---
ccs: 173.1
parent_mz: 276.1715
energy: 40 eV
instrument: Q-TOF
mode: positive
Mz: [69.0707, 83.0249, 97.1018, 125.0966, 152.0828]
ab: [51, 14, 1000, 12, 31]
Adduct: [M+H]+
Formula: C15H21N3O2
Precursor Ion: C15H22N3O2+
Rdbe: 7
Smiles: CCCc1nc(-c2noc(C3CCCC3(C)C)n2)co1
